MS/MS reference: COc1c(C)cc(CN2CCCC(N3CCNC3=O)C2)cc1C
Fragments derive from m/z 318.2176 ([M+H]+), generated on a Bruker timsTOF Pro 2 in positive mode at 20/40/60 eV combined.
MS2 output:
Tall, > 30 % at m/z 149.097.
Medium, 5–30 % at m/z 91.054 / 105.070 / 134.073 / 318.219.
Short, ≤ 5 % at m/z 77.039 / 79.054 / 103.055 / 133.065.
CCS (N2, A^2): 178.1
